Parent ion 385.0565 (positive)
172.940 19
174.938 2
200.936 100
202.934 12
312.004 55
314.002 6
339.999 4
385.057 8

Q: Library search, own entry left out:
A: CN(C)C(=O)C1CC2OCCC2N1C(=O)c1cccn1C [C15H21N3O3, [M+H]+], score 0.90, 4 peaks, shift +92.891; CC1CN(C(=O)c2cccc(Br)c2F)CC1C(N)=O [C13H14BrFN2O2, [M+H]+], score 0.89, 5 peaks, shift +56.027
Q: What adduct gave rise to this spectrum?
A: [M+H]+
Q: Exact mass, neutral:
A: 384.0485
Q: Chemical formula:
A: C16H18BrFN2O3
Q: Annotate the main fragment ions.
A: 312.004 C13H12BrFNO2+, 200.936 C7H3BrFO+, 172.940 C6H3BrF+
Q: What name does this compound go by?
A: (3aS,6aS)-4-(2-bromo-5-fluorobenzoyl)-N,N-dimethyl-hexahydro-2H-furo[3,2-b]pyrrole-5-carboxamide
Q: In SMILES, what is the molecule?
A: CN(C)C(=O)C1CC2OCCC2N1C(=O)c1cc(F)ccc1Br
Q: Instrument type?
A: Bruker timsTOF Pro 2
Q: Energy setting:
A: stepped 20/40/60 eV
Q: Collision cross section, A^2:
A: 171.3
